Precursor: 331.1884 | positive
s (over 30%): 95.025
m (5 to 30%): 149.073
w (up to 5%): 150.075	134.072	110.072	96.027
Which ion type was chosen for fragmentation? [M+H]+
Computed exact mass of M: 330.1804
Which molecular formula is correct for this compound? C16H22N6O2
Can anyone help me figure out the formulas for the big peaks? 149.073 C8H9N2O+; 110.072 C5H8N3+; 95.025 C4H3N2O+
Assigned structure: COC1CC(c2nc(C)n[nH]2)N(C(=O)c2cnn(C3CCC3)c2)C1
Instrument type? Bruker timsTOF Pro 2
Energy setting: 60 eV
Collision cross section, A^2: 183.0
